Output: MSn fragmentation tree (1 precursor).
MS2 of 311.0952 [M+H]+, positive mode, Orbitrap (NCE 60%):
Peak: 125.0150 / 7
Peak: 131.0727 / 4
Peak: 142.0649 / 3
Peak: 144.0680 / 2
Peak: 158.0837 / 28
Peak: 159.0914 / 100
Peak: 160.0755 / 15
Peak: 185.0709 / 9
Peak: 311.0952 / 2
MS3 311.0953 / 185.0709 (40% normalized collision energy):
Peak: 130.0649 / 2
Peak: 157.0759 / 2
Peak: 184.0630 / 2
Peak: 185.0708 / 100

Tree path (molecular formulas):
C18H16ClN2O+, minus C7H7Cl gives C11H9N2O+
Question: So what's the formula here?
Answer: C18H15ClN2O
Question: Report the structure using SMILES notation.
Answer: c1cc2c(NC(=O)Cc3ccc(Cl)cc3)cccc2nc1C
